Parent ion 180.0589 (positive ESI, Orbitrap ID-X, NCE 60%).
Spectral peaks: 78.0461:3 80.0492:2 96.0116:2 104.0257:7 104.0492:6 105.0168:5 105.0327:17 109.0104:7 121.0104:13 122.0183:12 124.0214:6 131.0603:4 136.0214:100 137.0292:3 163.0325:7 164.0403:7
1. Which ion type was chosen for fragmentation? [M+H]+
2. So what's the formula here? C8H9N3S
3. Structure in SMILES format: Cn1c(=NN)sc2ccccc21
4. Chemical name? Besthorn's hydrazone
